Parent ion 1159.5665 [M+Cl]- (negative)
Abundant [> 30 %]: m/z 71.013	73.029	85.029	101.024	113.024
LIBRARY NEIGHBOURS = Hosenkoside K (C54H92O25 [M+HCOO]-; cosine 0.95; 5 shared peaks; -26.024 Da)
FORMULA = C54H92O24
PRECURSOR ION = C54H92ClO24-
FRAGMENTS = 113.024 C5H5O3-; 101.024 C4H5O3-; 85.029 C4H5O2-; 73.029 C3H5O2-; 71.013 C3H3O2-
CLASS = Lipids and lipid-like molecules > Steroids and steroid derivatives > Steroidal glycosides
NP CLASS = Terpenoids; Triterpenoids; Cucurbitane triterpenoids
NAME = Mogroside IV
SMILES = CC(CCC(OC1OC(CO)C(O)C(O)C1OC1OC(CO)C(O)C(O)C1O)C(C)(C)O)C1CCC2(C)C3CC=C4C(CCC(OC5OC(COC6OC(CO)C(O)C(O)C6O)C(O)C(O)C5O)C4(C)C)C3(C)C(O)CC12C
MAIN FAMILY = Cucurbitaceae
INSTRUMENT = Orbitrap ID-X
COLLISION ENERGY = merged NCE 20/30/60
